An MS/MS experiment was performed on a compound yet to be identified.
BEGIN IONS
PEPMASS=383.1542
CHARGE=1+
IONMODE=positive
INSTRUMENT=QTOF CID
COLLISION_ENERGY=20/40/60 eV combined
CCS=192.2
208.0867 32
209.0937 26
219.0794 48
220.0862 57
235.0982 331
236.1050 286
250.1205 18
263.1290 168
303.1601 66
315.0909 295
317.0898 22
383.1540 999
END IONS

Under [M+H]+, neutral M equals 383.1542 - 1.0073 = 382.1469 Da.
A 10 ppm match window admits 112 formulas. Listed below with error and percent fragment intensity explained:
C20H22N4O2S +1.5 ppm, 100%
C10H20F2N10O2S +2.6 ppm, 96%
C11H23ClN8O5 -2.8 ppm, 98%
C12H26N6O4S2 +3.2 ppm, 98%
The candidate C20H22N4O2S wins on explained fragment intensity; error +1.5 ppm, RDBE 12.
Interpreting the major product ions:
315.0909 C15H15N4O2S+, loss of C5H8
303.1601 C19H19N4+, loss of CH4O2S
263.1290 C16H15N4+, loss of C4H8O2S
235.0982 C14H11N4+, loss of C6H12O2S
220.0862 C14H10N3+, loss of C6H13NO2S
Likely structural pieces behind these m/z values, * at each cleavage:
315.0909 *Nc1cccc(Nc2ncnc3ccc(S(C)(=O)=O)cc23)c1
303.1601 *c1ccc2ncnc(Nc3cccc(NC4CCCC4)c3)c2c1
235.0982 *Nc1cccc(Nc2ncnc3ccc(*)cc23)c1
220.0862 *c1cccc(Nc2ncnc3ccc(*)cc23)c1
Output: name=N1-cyclopentyl-N3-(6-methanesulfonylquinazolin-4-yl)benzene-1,3-diamine; formula=C20H22N4O2S; smiles=n1cnc(Nc2cccc(NC3CCCC3)c2)c2cc(S(C)(=O)=O)ccc12
